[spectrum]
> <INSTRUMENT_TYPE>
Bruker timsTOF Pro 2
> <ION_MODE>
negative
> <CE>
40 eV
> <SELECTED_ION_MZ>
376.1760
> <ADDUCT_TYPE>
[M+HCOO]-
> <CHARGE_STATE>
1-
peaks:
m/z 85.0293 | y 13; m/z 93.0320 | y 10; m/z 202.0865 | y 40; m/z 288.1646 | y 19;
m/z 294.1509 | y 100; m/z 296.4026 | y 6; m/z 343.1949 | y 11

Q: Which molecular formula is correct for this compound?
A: C19H25NO4
Q: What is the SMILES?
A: C1(Cc2ccccc2)CCCCN1C(=O)C1=CC(O)C(O)C(O)C1
Q: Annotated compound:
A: (1R,2S,3R)-5-(2-benzylpiperidine-1-carbonyl)cyclohex-4-ene-1,2,3-triol
